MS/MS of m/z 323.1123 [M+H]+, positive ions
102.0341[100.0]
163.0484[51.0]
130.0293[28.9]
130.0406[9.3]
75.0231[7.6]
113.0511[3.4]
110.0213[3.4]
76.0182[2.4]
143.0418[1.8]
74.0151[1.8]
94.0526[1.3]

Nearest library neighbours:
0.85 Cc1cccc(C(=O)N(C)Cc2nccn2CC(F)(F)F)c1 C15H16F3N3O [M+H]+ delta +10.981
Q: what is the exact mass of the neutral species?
322.1041
Molecular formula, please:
C15H13F3N4O
What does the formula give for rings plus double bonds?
10
Compound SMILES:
CN(Cc1nccn1CC(F)(F)F)C(=O)c1cccc(C#N)c1
Instrument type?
Bruker timsTOF Pro 2
CE:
60 eV
CCS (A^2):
174.6
